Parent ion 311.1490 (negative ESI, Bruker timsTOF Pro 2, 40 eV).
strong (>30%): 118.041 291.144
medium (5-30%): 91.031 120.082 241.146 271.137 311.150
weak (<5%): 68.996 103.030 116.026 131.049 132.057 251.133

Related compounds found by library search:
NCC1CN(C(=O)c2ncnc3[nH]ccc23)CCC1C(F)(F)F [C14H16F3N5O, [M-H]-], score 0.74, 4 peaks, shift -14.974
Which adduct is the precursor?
[M-H]-
Give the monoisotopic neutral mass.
312.1562
Formula:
C15H19F3N4
Neutral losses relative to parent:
FH (hydrogen fluoride) to 291.144
What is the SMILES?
C(F)(F)(F)CN1CCC(CCNc2ccc(C#N)cn2)CC1
